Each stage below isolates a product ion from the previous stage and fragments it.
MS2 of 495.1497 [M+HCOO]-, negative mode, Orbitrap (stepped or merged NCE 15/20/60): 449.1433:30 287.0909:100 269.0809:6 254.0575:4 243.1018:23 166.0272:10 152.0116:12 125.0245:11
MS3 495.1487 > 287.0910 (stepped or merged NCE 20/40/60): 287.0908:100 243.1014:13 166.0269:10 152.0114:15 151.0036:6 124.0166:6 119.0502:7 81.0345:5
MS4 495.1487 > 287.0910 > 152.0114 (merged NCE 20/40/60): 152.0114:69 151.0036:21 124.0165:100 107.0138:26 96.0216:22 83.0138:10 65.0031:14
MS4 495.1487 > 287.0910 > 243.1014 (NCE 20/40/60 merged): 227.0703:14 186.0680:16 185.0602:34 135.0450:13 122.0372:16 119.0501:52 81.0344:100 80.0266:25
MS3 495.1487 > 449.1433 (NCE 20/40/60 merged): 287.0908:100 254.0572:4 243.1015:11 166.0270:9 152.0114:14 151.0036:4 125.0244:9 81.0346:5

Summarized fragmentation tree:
C23H27O12- -(C7H12O7)-> C16H15O5- -(CO2)-> C15H15O3-
C23H27O12- -(CH2O2)-> C22H25O10-
formula	C22H26O10
name	Asebotin
smiles	COc1cc(O)c(C(=O)CCc2ccc(O)cc2)c(OC2OC(CO)C(O)C(O)C2O)c1
main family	Ericaceae
